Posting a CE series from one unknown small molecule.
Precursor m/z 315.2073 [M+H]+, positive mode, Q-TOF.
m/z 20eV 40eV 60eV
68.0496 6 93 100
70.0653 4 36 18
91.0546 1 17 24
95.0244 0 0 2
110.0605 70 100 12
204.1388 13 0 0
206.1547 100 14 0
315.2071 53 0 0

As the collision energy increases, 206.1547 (C13H20NO+) gives way to 68.0496 (C4H6N+) as the dominant ion.
Fragments	206.1547 C13H20NO+, 204.1388 C13H18NO+, 110.0605 C6H8NO+, 91.0546 C7H7+, 70.0653 C4H8N+, 68.0496 C4H6N+
Formula	C19H26N2O2
Smiles	Cc1noc(C)c1CN1CCC(OCCCc2ccccc2)C1
Name	3,5-dimethyl-4-{[3-(3-phenylpropoxy)pyrrolidin-1-yl]methyl}-1,2-oxazole
